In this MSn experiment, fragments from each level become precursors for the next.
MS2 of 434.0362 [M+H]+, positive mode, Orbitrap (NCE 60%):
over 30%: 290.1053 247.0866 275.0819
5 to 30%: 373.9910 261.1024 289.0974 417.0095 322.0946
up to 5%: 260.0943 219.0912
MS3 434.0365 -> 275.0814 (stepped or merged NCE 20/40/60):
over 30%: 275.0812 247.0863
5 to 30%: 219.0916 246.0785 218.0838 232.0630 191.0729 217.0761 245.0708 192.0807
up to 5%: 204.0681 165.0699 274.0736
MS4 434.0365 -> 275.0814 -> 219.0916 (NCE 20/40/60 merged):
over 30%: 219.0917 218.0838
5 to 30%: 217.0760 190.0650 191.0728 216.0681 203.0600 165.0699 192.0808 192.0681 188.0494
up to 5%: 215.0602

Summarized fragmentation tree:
C18H17IN3O2+ -(CH6IN)-> C17H11N2O2+ -(C2O2)-> C15H11N2+
FORMULA	C18H16IN3O2
SMILES	COc1cccc(Nc2c(C(N)=O)cnc3c(C)cc(I)cc23)c1
NAME	6-iodo-4-(3-methoxyphenylamino)-8-methylquinoline-3-carboxamide
